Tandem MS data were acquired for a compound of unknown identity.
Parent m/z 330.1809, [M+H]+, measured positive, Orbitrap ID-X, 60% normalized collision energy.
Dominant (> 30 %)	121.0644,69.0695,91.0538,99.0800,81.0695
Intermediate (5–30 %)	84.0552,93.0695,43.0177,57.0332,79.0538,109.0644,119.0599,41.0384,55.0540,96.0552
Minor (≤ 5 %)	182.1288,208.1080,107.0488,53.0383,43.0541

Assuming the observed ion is [M+H]+, M is 330.1809 - 1.0073 = 329.1736 Da.
The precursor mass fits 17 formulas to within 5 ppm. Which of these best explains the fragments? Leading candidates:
C18H23N3O3 -1.0 ppm, 100%
C13H24ClN7O +1.6 ppm, 100%
C12H24N7O2P +2.2 ppm, 100%
C11H23N9OS -3.0 ppm, 100%
C11H20FN9O2 +3.7 ppm, 100%
Candidate C18H23N3O3 preferred (-1.0 ppm, RDBE 9); candidates such as C13H24ClN7O achieve the same coverage only with more heteroatom kinds.
Top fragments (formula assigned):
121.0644 C8H9O+, loss of C10H15N3O2
99.0800 C6H11O+, loss of C12H13N3O2
93.0695 C7H9+, loss of C11H15N3O3
91.0538 C7H7+, loss of C11H17N3O3; benzyl/tropylium
84.0552 C3H6N3+, loss of C15H18O3
81.0695 C6H9+, loss of C12H15N3O3
69.0695 C5H9+, loss of C13H15N3O3
57.0332 C3H5O+, loss of C15H19N3O2
43.0177 C2H3O+, loss of C16H21N3O2
Here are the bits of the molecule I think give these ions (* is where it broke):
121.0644 *Cc1ccccc1OC
99.0800 *CC1CCOCC1
93.0695 *Cc1ccccc1*
91.0538 *Cc1ccccc1*
The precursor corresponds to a C18H23N3O3 species with structure c1c(NC(=O)Cc2ccccc2OC)cnn1CC1CCOCC1.
